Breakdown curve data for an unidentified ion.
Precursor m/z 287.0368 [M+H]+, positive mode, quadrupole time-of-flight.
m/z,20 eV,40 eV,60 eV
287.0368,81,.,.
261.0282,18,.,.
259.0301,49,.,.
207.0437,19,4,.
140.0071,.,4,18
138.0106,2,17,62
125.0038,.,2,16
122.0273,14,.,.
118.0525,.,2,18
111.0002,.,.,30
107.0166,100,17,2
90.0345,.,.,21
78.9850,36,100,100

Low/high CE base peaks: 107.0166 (C3H7O2S+) / 78.9850 (CH3O2S+).
Question: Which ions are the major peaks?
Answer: 207.0437 C9H8ClN4+, 111.0002 C6H4Cl+, 107.0166 C3H7O2S+, 78.9850 CH3O2S+
Question: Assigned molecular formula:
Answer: C10H11ClN4O2S
Question: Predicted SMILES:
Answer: CS(=O)(=O)CCn1nnc(-c2ccc(Cl)cc2)n1
